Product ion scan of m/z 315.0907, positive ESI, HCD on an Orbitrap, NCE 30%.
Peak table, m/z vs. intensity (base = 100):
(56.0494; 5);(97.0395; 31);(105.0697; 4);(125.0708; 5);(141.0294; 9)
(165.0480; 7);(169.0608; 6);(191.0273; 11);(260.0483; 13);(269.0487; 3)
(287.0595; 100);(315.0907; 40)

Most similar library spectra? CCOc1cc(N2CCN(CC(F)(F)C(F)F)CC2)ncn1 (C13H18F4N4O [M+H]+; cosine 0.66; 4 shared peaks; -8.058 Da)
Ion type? [M+H]+
Neutral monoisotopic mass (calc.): 314.0837
Formulas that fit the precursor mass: C15H14N4O2S (-1.0 ppm), C7H16ClFN8OS (-1.9 ppm), C12H15FN4O3S (-4.7 ppm); 30 CHNOPSFCl formulas within 5 ppm
State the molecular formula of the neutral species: C15H14N4O2S
Annotation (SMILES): CCOc1cc(C(=O)Nc2nc3c(C)cccc3s2)ncn1
